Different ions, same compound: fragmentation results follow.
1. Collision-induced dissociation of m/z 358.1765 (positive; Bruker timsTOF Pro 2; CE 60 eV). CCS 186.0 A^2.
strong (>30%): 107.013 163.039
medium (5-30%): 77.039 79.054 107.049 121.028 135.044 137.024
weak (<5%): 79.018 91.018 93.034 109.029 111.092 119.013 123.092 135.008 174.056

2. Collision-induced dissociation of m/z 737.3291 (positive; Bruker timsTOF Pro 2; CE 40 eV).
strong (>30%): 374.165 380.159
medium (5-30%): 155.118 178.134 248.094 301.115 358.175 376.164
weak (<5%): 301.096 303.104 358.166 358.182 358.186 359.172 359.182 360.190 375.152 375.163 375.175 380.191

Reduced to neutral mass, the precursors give 357.1692 from 358.1765 as [M+H]+; 357.1699 from 737.3291 as [2M+Na]+.
Question: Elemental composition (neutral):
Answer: C19H23N3O4
Question: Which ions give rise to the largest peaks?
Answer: from the [2M+Na]+ precursor, 380.159 C19H23N3NaO4+, 301.096 C17H14N2NaO2+, 178.134 C10H16N3+, 155.118 C8H15N2O+
Question: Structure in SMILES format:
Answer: Cc1nn(C)c(C)c1C1OCCC1NC(=O)c1cccc2c1OCCO2
